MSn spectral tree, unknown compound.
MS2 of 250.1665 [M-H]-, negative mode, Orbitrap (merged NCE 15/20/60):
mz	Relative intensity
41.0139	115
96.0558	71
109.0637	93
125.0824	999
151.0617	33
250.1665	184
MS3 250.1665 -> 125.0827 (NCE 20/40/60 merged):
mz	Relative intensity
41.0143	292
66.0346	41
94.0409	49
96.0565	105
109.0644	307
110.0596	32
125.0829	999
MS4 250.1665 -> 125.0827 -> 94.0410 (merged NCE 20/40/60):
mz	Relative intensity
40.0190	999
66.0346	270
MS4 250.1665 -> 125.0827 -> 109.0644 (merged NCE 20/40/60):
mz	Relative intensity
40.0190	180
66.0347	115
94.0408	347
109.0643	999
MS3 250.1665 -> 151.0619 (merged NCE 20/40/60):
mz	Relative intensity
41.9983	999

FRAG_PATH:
C12H20N5O- -(C7H11NO)-> C5H9N4- -(CH5N)-> C4H4N3-
C12H20N5O- -(C7H11NO)-> C5H9N4- -(H2N)-> C5H7N3-
C12H20N5O- -(C6H13N)-> C6H7N4O-
formula	C12H21N5O
smiles	CCc1n[nH]c(CNC(=O)NC2(C)CCCC2)n1
